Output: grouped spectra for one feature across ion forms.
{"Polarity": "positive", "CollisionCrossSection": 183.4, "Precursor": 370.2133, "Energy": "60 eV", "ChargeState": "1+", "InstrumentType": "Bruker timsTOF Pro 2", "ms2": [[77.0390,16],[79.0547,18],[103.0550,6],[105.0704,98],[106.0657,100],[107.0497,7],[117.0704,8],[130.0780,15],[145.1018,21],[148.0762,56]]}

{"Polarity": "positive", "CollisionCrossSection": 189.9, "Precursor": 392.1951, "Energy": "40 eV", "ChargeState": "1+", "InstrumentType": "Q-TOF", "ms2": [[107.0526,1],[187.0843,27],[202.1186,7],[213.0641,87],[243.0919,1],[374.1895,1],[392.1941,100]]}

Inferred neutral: 369.2060 from 370.2133 as [M+H]+; 369.2059 from 392.1951 as [M+Na]+
Neutral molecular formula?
C21H27N3O3
Main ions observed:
from the [M+H]+ precursor, 148.0762 C9H10NO+; 145.1018 C11H13+; 106.0657 C7H8N+; 105.0704 C8H9+; 79.0547 C6H7+
In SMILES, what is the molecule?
CC(=O)Nc1cccc(CNC(=O)NCC(CO)Cc2ccc(C)cc2)c1
